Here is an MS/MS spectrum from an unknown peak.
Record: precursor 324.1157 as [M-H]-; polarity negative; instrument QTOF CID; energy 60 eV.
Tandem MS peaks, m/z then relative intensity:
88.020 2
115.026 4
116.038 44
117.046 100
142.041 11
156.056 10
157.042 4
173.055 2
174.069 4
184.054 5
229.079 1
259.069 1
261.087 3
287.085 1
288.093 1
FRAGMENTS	156.056 C9H6N3-; 142.041 C8H4N3-; 117.046 C7H5N2-; 116.038 C7H4N2-
FORMULA	C18H16FN3O2
RDBE	12
GROUPS	amide; alcohol; benzene ring; pyrrolidine; imidazole; aryl fluoride
SMILES	O=C(c1cccc2[nH]cnc12)N1CC(O)CC1c1ccc(F)cc1
